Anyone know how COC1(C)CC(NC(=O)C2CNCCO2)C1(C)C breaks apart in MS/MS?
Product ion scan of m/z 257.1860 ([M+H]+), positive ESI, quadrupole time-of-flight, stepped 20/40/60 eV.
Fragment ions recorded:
225.1604 999 C12H21N2O2+
95.0862 433 C7H11+
86.0608 291 C4H8NO+
112.1129 291 C7H14N+
257.1866 249 C13H25N2O3+
131.0827 233 C5H11N2O2+
93.0707 51 C7H9+
